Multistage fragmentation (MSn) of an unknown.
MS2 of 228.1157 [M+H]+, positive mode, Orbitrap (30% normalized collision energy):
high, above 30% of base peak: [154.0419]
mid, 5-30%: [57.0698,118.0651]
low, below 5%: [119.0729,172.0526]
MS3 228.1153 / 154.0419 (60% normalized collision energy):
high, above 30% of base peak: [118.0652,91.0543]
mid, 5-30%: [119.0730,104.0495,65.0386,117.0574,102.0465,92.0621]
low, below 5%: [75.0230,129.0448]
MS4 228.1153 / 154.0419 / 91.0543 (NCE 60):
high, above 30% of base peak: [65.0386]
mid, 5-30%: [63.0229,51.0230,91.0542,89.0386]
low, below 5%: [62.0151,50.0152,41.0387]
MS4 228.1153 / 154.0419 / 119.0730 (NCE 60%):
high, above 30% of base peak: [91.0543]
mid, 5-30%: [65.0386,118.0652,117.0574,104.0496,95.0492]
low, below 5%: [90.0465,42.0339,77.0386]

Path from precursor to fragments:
C12H19ClNO+, minus C4H10O gives C8H9ClN+, minus CH2ClN gives C7H7+
C12H19ClNO+, minus C4H10O gives C8H9ClN+, minus Cl gives C8H9N+
Q: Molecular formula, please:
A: C12H18ClNO
Q: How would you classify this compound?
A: Benzene and substituted derivatives / Halobenzenes
Q: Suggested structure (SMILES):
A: CC(C)(C)NCC(O)c1ccccc1Cl
